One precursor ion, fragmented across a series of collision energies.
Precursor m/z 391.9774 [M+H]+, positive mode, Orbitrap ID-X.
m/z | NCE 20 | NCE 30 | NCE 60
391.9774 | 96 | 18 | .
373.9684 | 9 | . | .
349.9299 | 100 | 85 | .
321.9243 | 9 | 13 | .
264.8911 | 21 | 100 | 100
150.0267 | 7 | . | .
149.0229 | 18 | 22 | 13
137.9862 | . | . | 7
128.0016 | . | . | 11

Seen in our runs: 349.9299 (C8H6ClIN5O+) tops the low-energy scan, 264.8911 (C7H3ClIO+) tops the high-energy scan.
FRAGMENTS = 349.9299 C8H6ClIN5O+; 264.8911 C7H3ClIO+
FORMULA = C11H11ClIN5O
SMILES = CCCn1nnc(NC(=O)c2cc(I)ccc2Cl)n1
